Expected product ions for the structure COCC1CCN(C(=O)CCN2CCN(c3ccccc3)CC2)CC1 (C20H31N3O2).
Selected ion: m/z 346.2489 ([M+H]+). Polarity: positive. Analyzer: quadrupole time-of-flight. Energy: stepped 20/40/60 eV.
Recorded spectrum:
#mass;I(rel) %;ion
70.065;20.7;C4H8N+
77.039;5.6;C6H5+
104.050;19.7;C7H6N+
132.081;43.7;C9H10N+
160.100;16.7;C10H12N2+
175.123;88.3;C11H15N2+
184.134;3.5;C10H18NO2+
346.250;100.0;C20H32N3O2+
Ion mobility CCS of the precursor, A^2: 194.6
